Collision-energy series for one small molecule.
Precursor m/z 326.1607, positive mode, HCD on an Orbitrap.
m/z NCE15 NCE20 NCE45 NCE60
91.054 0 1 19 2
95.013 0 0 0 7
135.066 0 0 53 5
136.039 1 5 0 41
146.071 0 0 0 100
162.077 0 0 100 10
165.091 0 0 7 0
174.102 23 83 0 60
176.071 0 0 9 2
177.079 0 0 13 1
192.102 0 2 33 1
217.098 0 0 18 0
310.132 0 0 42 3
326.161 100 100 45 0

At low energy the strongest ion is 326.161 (C17H20N5O2+), but at high energy 146.071 (C8H8N3+) outgrows it.
Which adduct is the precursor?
[M+H]+
Write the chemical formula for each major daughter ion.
310.132 C16H16N5O2+; 174.102 C10H12N3+; 146.071 C8H8N3+; 136.039 C7H6NO2+
Which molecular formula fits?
C17H19N5O2
Structure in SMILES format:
CCn1c(CCNC(=O)c2ccc(OC)nc2)nc2cccnc21
